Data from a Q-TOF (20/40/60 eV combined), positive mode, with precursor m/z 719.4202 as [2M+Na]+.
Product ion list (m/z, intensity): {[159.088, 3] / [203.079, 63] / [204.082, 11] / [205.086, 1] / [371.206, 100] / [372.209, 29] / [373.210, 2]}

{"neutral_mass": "348.2161", "precursor_ion": "C36H56N8NaO6+", "formula": "C18H28N4O3", "groups": "ester; urea; imidazole", "smiles": "CCNC(=O)NC1CCC(OC(=O)c2nc(C)n3c2CCCC3)CC1"}
